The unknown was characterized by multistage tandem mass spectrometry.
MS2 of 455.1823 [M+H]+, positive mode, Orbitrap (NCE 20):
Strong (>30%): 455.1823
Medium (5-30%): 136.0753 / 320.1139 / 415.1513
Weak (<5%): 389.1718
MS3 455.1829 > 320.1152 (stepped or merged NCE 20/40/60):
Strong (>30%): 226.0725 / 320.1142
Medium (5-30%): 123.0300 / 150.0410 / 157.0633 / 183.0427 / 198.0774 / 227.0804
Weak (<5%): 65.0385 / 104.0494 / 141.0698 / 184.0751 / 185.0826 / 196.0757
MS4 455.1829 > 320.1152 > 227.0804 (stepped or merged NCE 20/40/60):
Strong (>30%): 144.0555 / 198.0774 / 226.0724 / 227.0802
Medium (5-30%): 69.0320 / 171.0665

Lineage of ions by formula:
C25H23N6O3+ -(C8H9NO)-> C17H14N5O2+
What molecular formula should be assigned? C25H22N6O3. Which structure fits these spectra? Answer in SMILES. CC#CC(=O)N1CCC(n2c(=O)n(-c3ccc(Oc4ccccc4)cc3)c3c(N)ncnc32)C1. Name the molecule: Tirabrutinib.
